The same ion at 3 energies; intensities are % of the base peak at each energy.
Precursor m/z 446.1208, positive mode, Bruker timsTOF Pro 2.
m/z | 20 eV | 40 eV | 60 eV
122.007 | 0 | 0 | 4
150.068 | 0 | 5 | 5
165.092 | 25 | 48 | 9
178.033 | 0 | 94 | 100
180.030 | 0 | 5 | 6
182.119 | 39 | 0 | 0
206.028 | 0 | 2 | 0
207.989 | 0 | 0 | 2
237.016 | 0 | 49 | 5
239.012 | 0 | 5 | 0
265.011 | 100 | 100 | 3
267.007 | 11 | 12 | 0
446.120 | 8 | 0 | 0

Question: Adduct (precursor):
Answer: [M+H]+
Question: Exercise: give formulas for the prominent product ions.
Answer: 237.016 C10H9N2OS2+; 182.119 C10H16NO2+; 165.092 C10H13O2+
Question: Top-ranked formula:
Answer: C21H23N3O4S2
Question: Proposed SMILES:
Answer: COc1ccc(CCNC(=O)CSc2nc3sc4c(c3c(=O)[nH]2)CCC4)cc1OC
